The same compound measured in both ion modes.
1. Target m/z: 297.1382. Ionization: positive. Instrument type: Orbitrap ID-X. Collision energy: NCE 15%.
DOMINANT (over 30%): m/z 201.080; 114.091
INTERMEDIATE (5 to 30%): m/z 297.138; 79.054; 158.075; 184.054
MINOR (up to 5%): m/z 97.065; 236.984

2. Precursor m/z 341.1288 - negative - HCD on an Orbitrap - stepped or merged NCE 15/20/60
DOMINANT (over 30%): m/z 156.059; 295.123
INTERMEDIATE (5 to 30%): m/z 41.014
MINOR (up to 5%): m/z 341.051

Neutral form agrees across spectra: 296.1309 from 297.1382 as [M+H]+, 296.1306 from 341.1288 as [M+HCOO]-.
{"formula": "C13H20N4O2S", "fragments": "from the [M+HCOO]- precursor, 295.123 C13H19N4O2S-; 156.059 C6H10N3S-; 41.014 CHN2-", "smiles": "CC(C)(C)c1nsc(NC(=O)NC2C=CC(CO)C2)n1"}
